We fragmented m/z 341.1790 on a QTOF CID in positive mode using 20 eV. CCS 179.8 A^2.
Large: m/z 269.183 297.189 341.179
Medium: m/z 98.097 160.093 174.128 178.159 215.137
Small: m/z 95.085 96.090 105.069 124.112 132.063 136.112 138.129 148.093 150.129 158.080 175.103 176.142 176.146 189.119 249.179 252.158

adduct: [M+H]+
neutral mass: 340.1711
formula: C16H22F2N4O2
rdbe: 7
groups: carboxylic acid, tertiary amine, piperidine
smiles: O=C(O)c1nnn(C2CCN(CC3CC=CCC3)CC2)c1C(F)F
